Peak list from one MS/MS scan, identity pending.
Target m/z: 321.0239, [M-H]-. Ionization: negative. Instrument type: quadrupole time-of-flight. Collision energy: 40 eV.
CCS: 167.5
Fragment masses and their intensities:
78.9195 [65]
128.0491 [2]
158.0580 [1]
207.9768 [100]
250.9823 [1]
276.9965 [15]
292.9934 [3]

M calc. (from [M-H]-): 321.0239 + 1.0073 = 322.0312 Da
Elemental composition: C14H15BrN2O2, -1.6 ppm, RDBE 8.
Subformula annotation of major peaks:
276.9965 C12H10BrN2O-, loss of C2H4O
207.9768 C9H7BrN-, loss of C5H7NO2
78.9195 Br-, loss of C14H14N2O2; bromide
Observed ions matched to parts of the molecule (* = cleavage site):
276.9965 *CC(*)NC(=O)c1cc2c(C)ccc(Br)c2[nH]1
207.9768 *c1cc2c(C)ccc(Br)c2[nH]1
Solution: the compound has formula C14H15BrN2O2 and SMILES Cc1ccc(Br)c2[nH]c(C(=O)NC3CCC3O)cc12.
